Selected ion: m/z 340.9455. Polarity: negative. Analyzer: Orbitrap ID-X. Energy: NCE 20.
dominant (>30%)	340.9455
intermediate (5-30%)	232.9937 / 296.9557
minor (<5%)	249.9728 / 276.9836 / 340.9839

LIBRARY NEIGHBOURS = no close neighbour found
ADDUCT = [M-H]-
NEUTRAL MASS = 341.9536
CANDIDATE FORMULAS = C10H3FN4O5S2 (-0.3 ppm), C12H7ClN2O4S2 (-2.3 ppm), C18H2ClF3S (+2.9 ppm), C12H4ClF5O2S (-3.8 ppm), C10H6ClF3N2O2S2 (+4.8 ppm); 47 CHNOPSFCl formulas within 5 ppm
FORMULA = C12H7ClN2O4S2
SMILES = N#Cc1cc(NS(=O)(=O)c2ccc(C(=O)O)s2)ccc1Cl
